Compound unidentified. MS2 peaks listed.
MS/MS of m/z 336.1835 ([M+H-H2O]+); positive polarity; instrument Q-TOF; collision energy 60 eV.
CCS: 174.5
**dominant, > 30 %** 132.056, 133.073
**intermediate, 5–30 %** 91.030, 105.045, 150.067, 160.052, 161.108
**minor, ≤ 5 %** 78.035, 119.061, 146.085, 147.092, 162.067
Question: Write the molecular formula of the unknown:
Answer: C19H23N5O2
Question: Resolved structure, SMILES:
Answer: COc1ccccc1N1CCN(C(=O)Nc2cnc(C3CC3)nc2)CC1
